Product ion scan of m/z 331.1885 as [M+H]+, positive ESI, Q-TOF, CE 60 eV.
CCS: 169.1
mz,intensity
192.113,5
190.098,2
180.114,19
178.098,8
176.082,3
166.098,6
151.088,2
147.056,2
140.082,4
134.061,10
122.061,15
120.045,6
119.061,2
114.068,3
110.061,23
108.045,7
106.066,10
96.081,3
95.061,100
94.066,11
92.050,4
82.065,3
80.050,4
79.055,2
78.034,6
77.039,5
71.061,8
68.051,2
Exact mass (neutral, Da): 330.1804. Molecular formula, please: C16H22N6O2. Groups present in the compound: amide, phenol, aniline nitrogen, pyrrolidine, pyrazole, pyrimidine. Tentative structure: Cc1ccn(CC(=O)N2CCC(c3cc(O)nc(N(C)C)n3)C2)n1.
